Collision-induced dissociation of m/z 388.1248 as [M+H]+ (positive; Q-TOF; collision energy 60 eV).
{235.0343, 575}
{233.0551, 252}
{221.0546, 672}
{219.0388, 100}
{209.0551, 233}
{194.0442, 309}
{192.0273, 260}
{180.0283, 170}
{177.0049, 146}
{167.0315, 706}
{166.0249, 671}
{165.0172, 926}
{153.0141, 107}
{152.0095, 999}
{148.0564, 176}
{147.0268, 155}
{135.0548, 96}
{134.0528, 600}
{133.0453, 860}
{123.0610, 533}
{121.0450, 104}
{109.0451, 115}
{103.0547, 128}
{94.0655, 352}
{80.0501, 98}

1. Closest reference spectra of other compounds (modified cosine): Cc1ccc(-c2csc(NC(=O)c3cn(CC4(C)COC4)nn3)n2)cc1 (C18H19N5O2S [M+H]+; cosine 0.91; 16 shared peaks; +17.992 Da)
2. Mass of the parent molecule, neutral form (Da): 387.1165
3. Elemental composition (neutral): C18H18FN5O2S
4. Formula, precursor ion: C18H19FN5O2S+
5. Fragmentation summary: 235.0343 C11H8FN2OS+, 209.0551 C10H10FN2S+, 194.0442 C10H9FNS+, 192.0273 C10H7FNS+, 180.0283 C9H7FNS+
6. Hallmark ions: 109.0451 = fluorobenzyl
7. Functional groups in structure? amide, benzene ring, thiazole, aryl fluoride
8. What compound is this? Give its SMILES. c1(-c2nc(NC(=O)c3cn(CC4(C)COC4)nn3)sc2C)ccc(F)cc1
